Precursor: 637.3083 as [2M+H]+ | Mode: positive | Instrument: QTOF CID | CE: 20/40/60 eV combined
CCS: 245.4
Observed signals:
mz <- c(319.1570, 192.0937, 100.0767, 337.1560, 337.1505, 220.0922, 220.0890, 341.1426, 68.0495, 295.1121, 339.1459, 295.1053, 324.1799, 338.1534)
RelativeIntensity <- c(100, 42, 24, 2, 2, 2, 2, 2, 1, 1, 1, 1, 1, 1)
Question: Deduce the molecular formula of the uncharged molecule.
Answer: C16H19FN4O2
Question: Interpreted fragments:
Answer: 319.1570 C16H20FN4O2+; 100.0767 C5H10NO+
Question: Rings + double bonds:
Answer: 9
Question: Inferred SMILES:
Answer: COC1CNC(C(=O)Nc2cnn(-c3ccccc3F)c2C)C1
Question: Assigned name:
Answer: (2R,4R)-N-[1-(2-fluorophenyl)-5-methyl-1H-pyrazol-4-yl]-4-methoxypyrrolidine-2-carboxamide
